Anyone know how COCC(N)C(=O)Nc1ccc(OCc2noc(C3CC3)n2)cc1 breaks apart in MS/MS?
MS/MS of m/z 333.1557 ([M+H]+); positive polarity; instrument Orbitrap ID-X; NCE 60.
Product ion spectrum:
42.0337 5
44.0493 47
45.0333 4
59.0363 3
69.0332 5
74.0597 100
94.0648 3
95.0601 2
109.0519 3
119.0601 2
147.0550 4
164.0816 4
